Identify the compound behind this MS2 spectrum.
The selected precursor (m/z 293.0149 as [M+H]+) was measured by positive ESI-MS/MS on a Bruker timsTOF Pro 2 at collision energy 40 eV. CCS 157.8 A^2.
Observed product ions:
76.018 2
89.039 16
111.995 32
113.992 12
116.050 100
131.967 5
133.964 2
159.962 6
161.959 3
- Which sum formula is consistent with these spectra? C13H9ClN2O2S
- SMILES: N#Cc1cccc(CS(=O)(=O)c2ncccc2Cl)c1
- Exam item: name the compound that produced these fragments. 3-{[(3-chloropyridin-2-yl)sulfonyl]methyl}benzonitrile
